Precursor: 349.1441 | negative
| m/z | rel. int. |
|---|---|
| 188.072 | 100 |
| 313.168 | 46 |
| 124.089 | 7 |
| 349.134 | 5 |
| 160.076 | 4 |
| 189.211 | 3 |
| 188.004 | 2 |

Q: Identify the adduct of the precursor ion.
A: [M+Cl]-
Q: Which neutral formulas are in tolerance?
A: C17H22N4O2 (+1.3 ppm), C10H19FN10O (+6.3 ppm), C9H27ClN8S (-6.7 ppm), C14H26N4O2S (-9.4 ppm), C13H18N10 (+9.9 ppm); 29 CHNOPSFCl formulas within 10 ppm
Q: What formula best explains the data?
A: C17H22N4O2
Q: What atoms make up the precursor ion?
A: C17H22ClN4O2-
Q: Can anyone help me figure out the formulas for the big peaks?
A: 313.168 C17H21N4O2-, 188.072 C11H10NO2-, 124.089 C6H10N3-
Q: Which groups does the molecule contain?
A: alcohol; urea; benzene ring; pyrazole
Q: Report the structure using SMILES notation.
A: CCn1ncc(C)c1NC(=O)NC1c2ccccc2CCC1O
Q: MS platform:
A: Bruker timsTOF Pro 2
Q: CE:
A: 20 eV
Q: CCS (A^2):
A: 257.1
